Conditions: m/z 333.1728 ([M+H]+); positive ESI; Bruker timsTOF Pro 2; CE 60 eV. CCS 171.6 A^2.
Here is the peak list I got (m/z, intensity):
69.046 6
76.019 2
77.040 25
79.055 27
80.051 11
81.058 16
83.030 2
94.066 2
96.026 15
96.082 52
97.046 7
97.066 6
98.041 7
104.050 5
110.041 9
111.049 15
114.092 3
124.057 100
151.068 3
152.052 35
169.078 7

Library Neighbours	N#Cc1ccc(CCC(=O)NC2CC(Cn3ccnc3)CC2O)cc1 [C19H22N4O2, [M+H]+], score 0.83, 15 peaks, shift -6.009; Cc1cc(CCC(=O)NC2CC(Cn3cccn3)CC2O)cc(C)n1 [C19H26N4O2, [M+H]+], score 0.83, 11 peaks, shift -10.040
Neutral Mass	332.1649
Formula	C17H21FN4O2
Precursor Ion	C17H22FN4O2+
Rdbe	9
Groups	amide; alcohol; pyridine; imidazole; aryl fluoride
Smiles	O=C(CCc1cncc(F)c1)NC1CC(Cn2ccnc2)CC1O
